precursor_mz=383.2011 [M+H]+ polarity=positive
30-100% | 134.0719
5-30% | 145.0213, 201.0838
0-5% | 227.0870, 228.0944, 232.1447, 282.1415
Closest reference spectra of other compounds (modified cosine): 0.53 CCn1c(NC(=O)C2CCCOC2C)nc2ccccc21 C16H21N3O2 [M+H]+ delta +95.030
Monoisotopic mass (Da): 382.1929
Possible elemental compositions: C17H24F2N6O2 (+2.5 ppm), C18H33Cl2FN2O (-4.1 ppm), C12H24F6N6O (+5.9 ppm), C12H22F4N10 (-7.0 ppm), C19H33F3S2 (-9.8 ppm); 69 CHNOPSFCl formulas within 10 ppm
Molecular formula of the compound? C17H24F2N6O2
Ion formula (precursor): C17H25F2N6O2+
Rings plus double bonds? 8
SMILES: COCc1nc2n(n1)CC(NC(=O)c1cnn(CC(C)C)c1C(F)F)CC2
Instrument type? Bruker timsTOF Pro 2
Which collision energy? 40 eV
CCS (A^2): 194.0
